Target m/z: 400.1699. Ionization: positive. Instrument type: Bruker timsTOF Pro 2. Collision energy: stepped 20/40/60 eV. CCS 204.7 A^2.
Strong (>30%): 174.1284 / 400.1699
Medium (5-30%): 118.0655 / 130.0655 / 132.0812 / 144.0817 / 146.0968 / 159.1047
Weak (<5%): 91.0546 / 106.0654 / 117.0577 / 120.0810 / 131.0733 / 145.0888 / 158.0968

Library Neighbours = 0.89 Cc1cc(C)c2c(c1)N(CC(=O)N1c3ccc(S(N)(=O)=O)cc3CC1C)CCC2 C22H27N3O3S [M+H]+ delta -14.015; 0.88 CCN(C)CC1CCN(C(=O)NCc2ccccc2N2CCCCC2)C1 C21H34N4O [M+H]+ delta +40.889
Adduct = [M+H]+
Formula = C21H25N3O3S
Diagnostic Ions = 91.0546 = benzyl/tropylium
Smiles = NS(=O)(=O)c1ccc2c(c1)CCN2C(=O)CN1CCCCCc2ccccc21
Name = 1-[2-(1,2,3,4,5,6-hexahydro-1-benzazocin-1-yl)acetyl]-2,3-dihydro-1H-indole-5-sulfonamide
